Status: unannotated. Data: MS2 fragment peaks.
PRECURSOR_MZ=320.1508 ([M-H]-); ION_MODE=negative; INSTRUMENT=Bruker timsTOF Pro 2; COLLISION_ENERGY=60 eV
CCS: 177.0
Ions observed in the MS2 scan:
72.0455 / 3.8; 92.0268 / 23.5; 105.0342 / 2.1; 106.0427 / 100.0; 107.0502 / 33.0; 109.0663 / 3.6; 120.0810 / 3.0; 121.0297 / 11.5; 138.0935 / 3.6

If [M-H]- is correct, the neutral compound is 320.1508 + 1.0073 = 321.1581 Da.
Mass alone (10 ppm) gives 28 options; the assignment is C17H23NO5, error +1.4 ppm, RDBE 7.
Working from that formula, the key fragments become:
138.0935 C8H12NO-, loss of C9H10O4
121.0297 C7H5O2-, loss of C10H17NO3
109.0663 C7H9O-, loss of C10H13NO4
107.0502 C7H7O-, loss of C10H15NO4
106.0427 C7H6O-, loss of C10H16NO4
92.0268 C6H4O-, loss of C11H18NO4
72.0455 C3H6NO-, loss of C14H16O4
Fragmentation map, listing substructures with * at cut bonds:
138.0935 *C1CCN(C(=O)C(*)C)CC1
121.0297 *OCc1cccc(O*)c1
109.0663 *c1cccc(OC)c1
107.0502 *c1cccc(OC)c1
Solution: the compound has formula C17H23NO5 and SMILES COc1cccc(COC(C)C(=O)N2CCC(C(=O)O)CC2)c1.
